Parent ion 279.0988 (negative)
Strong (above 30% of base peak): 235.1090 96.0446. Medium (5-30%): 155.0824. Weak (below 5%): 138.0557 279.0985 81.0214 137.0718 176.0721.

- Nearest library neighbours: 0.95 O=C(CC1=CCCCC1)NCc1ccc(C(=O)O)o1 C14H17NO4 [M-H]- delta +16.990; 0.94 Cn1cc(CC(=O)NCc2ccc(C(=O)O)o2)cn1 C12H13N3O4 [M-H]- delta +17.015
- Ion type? [M-H]-
- Candidate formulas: C13H16N2O5 (+0.6 ppm), C14H20N2S2 (-2.5 ppm), C10H17FN2O6 (-3.5 ppm), C16H15F3O (-5.1 ppm); 25 CHNOPSFCl formulas within 10 ppm
- what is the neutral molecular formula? C13H16N2O5
- Give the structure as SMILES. c1(C(=O)O)ccc(CNC(=O)C2CCN(C)C(=O)C2)o1
- Give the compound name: 5-{[(1-methyl-2-oxopiperidin-4-yl)formamido]methyl}furan-2-carboxylic acid
- Instrument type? Bruker timsTOF Pro 2
- Collision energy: stepped 20/40/60 eV
- Collision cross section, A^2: 172.5
